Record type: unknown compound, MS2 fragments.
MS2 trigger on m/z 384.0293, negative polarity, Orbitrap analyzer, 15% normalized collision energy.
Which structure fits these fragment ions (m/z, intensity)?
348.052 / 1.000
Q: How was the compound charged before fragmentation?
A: [M+Cl]-
Q: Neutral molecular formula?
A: C14H14F3NO4S
Q: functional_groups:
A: alcohol; sulfonamide; benzene ring; furan; trifluoromethyl
Q: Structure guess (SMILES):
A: CC(O)(CNS(=O)(=O)c1ccc(C(F)(F)F)cc1)c1ccco1
